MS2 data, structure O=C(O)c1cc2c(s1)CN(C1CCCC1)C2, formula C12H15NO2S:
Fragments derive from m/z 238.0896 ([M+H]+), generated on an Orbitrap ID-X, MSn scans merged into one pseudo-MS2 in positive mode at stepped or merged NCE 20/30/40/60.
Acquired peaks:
ms2:
  44.9793: 11
  51.0229: 3  # C4H3+
  58.9949: 3
  65.0385: 14  # C5H5+
  67.0541: 13  # C5H7+
  69.0696: 4  # C5H9+
  70.9949: 3
  78.0463: 5  # C6H6+
  84.0806: 3  # C5H10N+
  85.0106: 4  # C4H5S+
  95.0491: 8
  99.0262: 5  # C5H7S+
  109.0106: 7  # C6H5S+
  111.0263: 6  # C6H7S+
  127.0212: 15  # C6H7OS+
  137.0056: 3  # C7H5OS+
  155.0160: 100  # C7H7O2S+
  170.0270: 2  # C7H8NO2S+
  238.0894: 11  # C12H16NO2S+
